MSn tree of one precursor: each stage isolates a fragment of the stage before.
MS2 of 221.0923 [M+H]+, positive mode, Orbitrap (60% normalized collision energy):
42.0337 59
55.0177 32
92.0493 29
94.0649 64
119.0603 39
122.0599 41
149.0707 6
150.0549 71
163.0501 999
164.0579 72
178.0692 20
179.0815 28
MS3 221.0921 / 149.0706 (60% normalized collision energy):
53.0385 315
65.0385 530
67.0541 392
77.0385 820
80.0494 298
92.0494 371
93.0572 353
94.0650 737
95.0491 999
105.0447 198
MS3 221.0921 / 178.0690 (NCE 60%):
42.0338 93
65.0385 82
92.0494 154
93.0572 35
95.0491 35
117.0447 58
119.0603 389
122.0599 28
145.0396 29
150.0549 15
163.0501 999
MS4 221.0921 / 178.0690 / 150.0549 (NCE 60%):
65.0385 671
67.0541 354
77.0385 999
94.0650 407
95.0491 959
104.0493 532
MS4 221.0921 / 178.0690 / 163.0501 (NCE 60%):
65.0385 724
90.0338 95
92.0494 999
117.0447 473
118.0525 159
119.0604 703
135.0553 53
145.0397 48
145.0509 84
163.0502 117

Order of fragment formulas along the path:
C11H13N2O3+, minus C3H4O2 gives C8H9N2O+
{"formula": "C11H12N2O3", "name": "1-methyl-4-oxo-2,3,4,5-tetrahydro-1H-1,5-benzodiazepine-7-carboxylic acid", "smiles": "CN1CCC(=O)Nc2cc(C(=O)O)ccc21"}
